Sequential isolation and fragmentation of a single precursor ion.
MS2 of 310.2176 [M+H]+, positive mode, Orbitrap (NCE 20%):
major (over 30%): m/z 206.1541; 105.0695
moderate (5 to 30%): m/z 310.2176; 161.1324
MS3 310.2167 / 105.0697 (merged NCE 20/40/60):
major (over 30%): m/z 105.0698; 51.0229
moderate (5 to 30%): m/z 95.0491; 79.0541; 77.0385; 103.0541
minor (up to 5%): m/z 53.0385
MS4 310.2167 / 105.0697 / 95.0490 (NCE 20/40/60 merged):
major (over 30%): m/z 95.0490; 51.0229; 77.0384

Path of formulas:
C21H28NO+, minus C13H19NO gives C8H9+
formula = C21H27NO
smiles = c1(C(C)C(=O)NC(C)c2ccccc2)ccc(CC(C)C)cc1
